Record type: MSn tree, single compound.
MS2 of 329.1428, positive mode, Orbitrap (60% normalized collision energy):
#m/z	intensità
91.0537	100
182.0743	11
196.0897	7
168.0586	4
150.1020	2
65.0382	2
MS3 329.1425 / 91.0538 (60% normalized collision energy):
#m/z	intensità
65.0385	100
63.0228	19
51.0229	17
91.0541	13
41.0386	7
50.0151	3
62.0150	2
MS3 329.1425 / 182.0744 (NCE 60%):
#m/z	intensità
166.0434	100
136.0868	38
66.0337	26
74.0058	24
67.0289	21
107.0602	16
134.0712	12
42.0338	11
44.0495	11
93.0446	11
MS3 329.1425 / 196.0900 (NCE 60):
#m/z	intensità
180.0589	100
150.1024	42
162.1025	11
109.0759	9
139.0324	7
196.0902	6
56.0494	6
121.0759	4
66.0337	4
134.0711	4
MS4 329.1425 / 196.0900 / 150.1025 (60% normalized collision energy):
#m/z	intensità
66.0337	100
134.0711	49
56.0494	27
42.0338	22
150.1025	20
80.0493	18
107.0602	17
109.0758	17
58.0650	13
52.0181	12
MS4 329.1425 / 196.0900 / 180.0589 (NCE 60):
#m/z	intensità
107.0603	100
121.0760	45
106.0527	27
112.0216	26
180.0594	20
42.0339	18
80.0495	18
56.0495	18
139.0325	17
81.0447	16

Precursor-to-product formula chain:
C17H21N4OS+, minus C10H14N4OS gives C7H7+
C17H21N4OS+, minus C9H9NO gives C8H12N3S+
C17H21N4OS+, minus C8H7NO gives C9H14N3S+, minus CH2S gives C8H12N3+
C17H21N4OS+, minus C8H7NO gives C9H14N3S+, minus CH4 gives C8H10N3S+
1. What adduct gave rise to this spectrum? [M+H]+
2. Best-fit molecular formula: C17H20N4OS
3. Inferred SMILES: CSc1nc(C)cc(N2CCN(Cc3ccccc3)C(=O)C2)n1
4. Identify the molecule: 1-benzyl-4-[6-methyl-2-(methylsulfanyl)pyrimidin-4-yl]piperazin-2-one
